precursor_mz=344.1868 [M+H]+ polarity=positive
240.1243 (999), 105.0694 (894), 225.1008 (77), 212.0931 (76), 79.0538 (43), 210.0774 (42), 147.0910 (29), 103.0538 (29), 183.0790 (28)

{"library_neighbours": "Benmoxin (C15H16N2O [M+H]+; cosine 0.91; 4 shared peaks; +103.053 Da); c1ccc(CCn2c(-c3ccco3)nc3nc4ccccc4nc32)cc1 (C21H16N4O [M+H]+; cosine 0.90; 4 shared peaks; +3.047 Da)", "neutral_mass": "343.1797", "candidate_formulas": "C21H21N5 (-0.5 ppm), C15H28F3NO2S (+0.7 ppm), C14H27F2NO6 (-3.3 ppm), C20H25NO4 (+3.4 ppm), C12H30ClN5O2S (-3.9 ppm); 19 CHNOPSFCl formulas within 5 ppm", "formula": "C21H21N5", "precursor_ion": "C21H22N5+", "fragments": "240.1243 C13H14N5+, 225.1008 C12H11N5+, 212.0931 C11H10N5+, 210.0774 C11H8N5+, 105.0694 C8H9+, 79.0538 C6H7+", "rdbe": "14", "groups": "aniline nitrogen; benzene ring; pyrazole; pyrimidine", "smiles": "CCc1ccc(Nc2ncnc3c2cnn3Cc2ccc(C)cc2)cc1", "name": "N-(4-ethylphenyl)-1-(4-methylbenzyl)-1H-pyrazolo[3,4-d]pyrimidin-4-amine", "instrument": "Orbitrap ID-X", "collision_energy": "NCE 60"}
